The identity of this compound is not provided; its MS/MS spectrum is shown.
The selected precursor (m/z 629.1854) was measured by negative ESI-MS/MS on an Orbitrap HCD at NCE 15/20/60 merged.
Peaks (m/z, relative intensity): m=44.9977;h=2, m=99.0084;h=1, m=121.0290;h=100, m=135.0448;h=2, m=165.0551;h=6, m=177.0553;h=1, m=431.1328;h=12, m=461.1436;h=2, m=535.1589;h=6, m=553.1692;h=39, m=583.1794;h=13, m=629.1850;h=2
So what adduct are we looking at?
[M+HCOO]-
Exact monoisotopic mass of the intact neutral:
584.1894
Molecular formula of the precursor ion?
C31H33O14-
What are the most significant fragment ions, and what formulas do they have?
583.1794 C30H31O12-, 553.1692 C29H29O11-, 121.0290 C7H5O2-
Which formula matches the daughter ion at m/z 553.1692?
C29H29O11-
Losses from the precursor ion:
CH2O2 (formic acid from the adduct) to 583.1794
What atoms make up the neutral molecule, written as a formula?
C30H32O12
Equivalents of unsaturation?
15
Name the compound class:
Lipids and lipid-like molecules > Prenol lipids > Terpene glycosides
npclassifier:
Terpenoids / Monoterpenoids / Pinane monoterpenoids
Predicted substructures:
ester; alcohol; glycoside; benzene ring
Connectivity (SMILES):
CC12CC3(O)OC(O1)C1(COC(=O)c4ccccc4)C3CC21OC1OC(COC(=O)c2ccccc2)C(O)C(O)C1O
Chemical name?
Benzoylpaeoniflorin
